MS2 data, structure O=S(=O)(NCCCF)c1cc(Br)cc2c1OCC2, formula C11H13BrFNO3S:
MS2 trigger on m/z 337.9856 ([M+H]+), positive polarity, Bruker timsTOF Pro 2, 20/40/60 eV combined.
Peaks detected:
89.0393 33
90.0471 55
118.0418 58 (C8H6O+)
134.0371 3
168.9651 68 (C7H6Br+)
196.9600 93 (C8H6BrO+)
212.9547 9
260.9221 100 (C8H6BrO3S+)
337.9870 16 (C11H14BrFNO3S+)
